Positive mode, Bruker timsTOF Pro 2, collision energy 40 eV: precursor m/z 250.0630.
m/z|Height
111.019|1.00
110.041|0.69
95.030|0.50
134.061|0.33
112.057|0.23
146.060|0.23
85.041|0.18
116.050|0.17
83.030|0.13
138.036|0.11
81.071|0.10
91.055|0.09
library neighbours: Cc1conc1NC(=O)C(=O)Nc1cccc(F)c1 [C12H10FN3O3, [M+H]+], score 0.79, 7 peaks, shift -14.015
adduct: [M+H]+
formula: C11H8FN3O3
fragments: 138.036 C7H5FNO+, 112.057 C6H7FN+, 111.019 C4H3N2O2+, 110.041 C6H5FN+, 95.030 C6H4F+, 85.041 C3H5N2O+
groups: amide; benzene ring; aryl fluoride
name: N'-(3-fluorophenyl)-N-(1,2-oxazol-3-yl)ethanediamide
smiles: O=C(Nc1cccc(F)c1)C(=O)Nc1ccon1
